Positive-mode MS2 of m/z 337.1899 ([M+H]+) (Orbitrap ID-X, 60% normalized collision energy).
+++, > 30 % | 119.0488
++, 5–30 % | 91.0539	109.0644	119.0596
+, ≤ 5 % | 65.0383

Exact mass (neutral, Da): 336.1838
Parent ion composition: C21H25N2O2+
Which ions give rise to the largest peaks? 119.0596 C7H7N2+, 119.0488 C8H7O+, 91.0539 C7H7+
What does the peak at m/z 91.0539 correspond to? C7H7+
The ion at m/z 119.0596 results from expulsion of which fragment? C14H18O2
Which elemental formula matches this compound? C21H24N2O2
Anyone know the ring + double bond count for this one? 11
Which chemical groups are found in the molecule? amide, benzene ring
Translate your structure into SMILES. Cc1cccc(C(=O)N2CCCN(C(=O)c3cccc(C)c3)CC2)c1
